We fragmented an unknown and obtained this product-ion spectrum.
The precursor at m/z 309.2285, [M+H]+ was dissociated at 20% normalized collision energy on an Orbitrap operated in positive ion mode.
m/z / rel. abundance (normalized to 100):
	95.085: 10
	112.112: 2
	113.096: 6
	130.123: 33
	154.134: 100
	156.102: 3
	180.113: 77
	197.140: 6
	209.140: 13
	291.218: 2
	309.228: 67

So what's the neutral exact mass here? 308.2212
What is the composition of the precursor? C16H29N4O2+
Exercise: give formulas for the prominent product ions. 180.113 C9H14N3O+; 154.134 C8H16N3+; 130.123 C7H16NO+
What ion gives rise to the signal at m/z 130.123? C7H16NO+
Neutral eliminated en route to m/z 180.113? C7H15NO
Formula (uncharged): C16H28N4O2
What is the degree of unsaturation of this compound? 5
Identify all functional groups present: urea; pyrazole
Elucidated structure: CCCCn1ncc(NC(=O)NCC2CCOC(C)C2)c1C
